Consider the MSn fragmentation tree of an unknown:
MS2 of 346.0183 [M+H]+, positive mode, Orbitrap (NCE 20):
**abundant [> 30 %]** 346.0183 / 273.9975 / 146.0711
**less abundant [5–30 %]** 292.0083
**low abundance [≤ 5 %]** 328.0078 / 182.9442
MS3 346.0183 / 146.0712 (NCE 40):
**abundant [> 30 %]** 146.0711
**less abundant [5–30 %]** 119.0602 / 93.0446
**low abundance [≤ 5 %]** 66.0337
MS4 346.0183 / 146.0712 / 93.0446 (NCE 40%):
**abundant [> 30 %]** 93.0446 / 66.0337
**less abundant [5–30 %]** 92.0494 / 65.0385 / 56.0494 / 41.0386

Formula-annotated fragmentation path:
C15H13BrN3O2+, minus C7H5BrO2 gives C8H8N3+, minus C3H3N gives C5H5N2+
State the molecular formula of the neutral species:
C15H12BrN3O2
Please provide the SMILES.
O=C1CCN(C(=O)c2ccc(Br)cc2)c2cnccc2N1
